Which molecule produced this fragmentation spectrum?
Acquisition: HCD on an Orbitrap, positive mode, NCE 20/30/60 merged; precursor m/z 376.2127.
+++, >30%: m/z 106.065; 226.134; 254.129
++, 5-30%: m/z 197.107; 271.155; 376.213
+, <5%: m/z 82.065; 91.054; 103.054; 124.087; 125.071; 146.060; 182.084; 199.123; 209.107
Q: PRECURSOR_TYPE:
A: [M+H]+
Q: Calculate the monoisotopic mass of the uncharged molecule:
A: 375.2059
Q: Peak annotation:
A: 271.155 C15H19N4O+; 254.129 C15H16N3O+; 226.134 C14H16N3+; 197.107 C13H13N2+; 124.087 C6H10N3+; 106.065 C7H8N+
Q: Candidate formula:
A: C22H25N5O
Q: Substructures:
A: amide; aniline nitrogen; benzene ring; pyridine; pyrimidine
Q: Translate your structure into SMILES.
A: Cc1cc(C)nc(NC(Cc2ccccc2)C(=O)NCCc2ccncc2)n1
